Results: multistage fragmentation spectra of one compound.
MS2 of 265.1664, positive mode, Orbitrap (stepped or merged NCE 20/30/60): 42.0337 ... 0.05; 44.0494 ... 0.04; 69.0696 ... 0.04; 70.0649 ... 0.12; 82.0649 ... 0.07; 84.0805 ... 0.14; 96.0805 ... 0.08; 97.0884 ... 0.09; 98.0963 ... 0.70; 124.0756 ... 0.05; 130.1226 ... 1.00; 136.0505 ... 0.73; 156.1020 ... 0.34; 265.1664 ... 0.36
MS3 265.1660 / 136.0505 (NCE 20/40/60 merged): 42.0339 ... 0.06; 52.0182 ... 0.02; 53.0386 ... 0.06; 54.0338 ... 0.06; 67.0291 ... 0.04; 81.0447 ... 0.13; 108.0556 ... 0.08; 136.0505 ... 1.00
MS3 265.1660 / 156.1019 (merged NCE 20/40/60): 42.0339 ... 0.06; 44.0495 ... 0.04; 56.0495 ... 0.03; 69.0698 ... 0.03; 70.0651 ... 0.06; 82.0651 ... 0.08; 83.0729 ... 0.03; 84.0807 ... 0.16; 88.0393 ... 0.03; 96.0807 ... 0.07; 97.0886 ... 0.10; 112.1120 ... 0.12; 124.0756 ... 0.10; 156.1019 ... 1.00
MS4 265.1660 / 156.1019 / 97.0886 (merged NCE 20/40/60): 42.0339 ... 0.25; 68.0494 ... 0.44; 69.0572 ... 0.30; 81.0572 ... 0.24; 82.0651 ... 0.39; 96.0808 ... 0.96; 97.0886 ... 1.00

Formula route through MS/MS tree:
C13H21N4O2+, minus C7H15NO gives C6H6N3O+
C13H21N4O2+, minus C5H7N3 gives C8H14NO2+, minus C2H3O2 gives C6H11N+
{"adduct": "[M+H]+", "formula": "C13H20N4O2", "smiles": "COC1(C)CCCN(C(=O)Nc2ccnnc2C)C1"}
